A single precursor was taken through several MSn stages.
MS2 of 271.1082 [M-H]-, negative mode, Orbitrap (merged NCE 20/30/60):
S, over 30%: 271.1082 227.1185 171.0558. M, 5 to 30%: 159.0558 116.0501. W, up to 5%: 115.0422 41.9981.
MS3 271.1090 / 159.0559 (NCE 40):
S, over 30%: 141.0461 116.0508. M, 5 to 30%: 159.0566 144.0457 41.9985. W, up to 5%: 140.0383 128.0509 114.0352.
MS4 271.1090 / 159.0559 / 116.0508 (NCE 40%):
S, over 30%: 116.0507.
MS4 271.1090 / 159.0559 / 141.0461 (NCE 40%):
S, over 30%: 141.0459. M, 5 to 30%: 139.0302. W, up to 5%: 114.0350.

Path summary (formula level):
C15H15N2O3-, minus C6H8O2 gives C9H7N2O-, minus CHNO gives C8H6N-
C15H15N2O3-, minus C6H8O2 gives C9H7N2O-, minus H2O gives C9H5N2-
{"formula": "C15H16N2O3", "smiles": "O=C(O)CC1CCCN1C(=O)c1ccc2cc[nH]c2c1"}
